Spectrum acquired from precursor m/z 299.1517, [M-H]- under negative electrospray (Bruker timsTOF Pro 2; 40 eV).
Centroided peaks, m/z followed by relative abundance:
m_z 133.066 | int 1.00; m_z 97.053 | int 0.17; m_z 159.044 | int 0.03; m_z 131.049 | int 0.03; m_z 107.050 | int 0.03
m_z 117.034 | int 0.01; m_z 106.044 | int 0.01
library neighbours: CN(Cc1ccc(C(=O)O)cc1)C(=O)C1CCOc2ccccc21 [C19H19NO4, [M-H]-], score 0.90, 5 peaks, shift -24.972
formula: C16H20N4O2
fragments: 159.044 C10H7O2-, 133.066 C9H9O-, 97.053 C3H5N4-
smiles: CC(C)n1cnnc1CNC(=O)C1CCOc2ccccc21
